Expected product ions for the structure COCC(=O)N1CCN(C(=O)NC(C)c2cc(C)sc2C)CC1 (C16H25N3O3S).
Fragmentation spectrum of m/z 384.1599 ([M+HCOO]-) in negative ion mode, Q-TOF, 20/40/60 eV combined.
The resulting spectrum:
157.097, 1.000 | 338.154, 0.715 | 339.156, 0.370 | 158.112, 0.041 | 89.997, 0.026
